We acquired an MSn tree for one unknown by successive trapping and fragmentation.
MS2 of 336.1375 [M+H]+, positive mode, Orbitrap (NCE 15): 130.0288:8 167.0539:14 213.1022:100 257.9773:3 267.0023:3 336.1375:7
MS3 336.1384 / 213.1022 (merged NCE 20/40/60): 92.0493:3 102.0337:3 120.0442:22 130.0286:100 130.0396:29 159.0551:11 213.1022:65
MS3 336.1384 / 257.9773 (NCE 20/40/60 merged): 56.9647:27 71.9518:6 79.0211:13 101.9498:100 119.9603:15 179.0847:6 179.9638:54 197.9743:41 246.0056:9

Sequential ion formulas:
C16H22N3O3S+, minus C3H9NO2S gives C13H13N2O+
formula	C16H21N3O3S
smiles	CCS(=O)(=O)N(C)C1CCN(C(=O)c2cccc(C#N)c2)CC1
